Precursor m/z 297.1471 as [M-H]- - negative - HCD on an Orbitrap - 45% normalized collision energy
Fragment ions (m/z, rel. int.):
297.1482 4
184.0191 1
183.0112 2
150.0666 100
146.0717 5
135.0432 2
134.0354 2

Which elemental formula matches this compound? C15H18N6O. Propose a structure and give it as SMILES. Cc1nn(C)c2ncc(C(=O)Nc3cc(C(C)C)[nH]n3)cc12.
